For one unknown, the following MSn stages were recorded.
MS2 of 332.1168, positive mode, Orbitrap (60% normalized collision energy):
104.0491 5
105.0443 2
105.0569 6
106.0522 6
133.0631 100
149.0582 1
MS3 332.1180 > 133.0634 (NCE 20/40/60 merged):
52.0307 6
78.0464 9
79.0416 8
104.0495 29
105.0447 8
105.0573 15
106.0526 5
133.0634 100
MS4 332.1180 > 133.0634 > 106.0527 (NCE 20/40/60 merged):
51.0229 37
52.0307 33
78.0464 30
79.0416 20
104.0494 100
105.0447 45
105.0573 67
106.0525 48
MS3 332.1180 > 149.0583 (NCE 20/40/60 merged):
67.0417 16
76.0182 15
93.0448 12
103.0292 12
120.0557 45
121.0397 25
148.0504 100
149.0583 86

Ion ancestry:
C15H18N5O2S+ -(C8H11N2O2S)-> C7H7N3+ -(CHN)-> C6H6N2+
Adduct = [M+H]+
Formula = C15H17N5O2S
Smiles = O=S(=O)(Nc1cccc2cn[nH]c12)c1ccnn1CC1CCC1
